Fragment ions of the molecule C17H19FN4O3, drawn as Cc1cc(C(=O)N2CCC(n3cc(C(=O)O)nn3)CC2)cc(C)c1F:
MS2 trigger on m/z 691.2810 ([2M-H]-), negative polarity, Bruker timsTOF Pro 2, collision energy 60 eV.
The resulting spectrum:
+++ (30-100%): 192.0833 [C11H11FNO-],219.0939,166.0671 [C9H9FNO-],245.1087,165.0727 [C10H10FO-]
++ (5-30%): 190.0671 [C11H9FNO-],123.0615 [C8H8F-],271.1256,230.0976
+ (0-5%): 94.0650 [C6H8N-],94.0683,273.1356 [C14H17N4O2-],67.0290,176.0512 [C10H7FNO-]
CCS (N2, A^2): 264.0
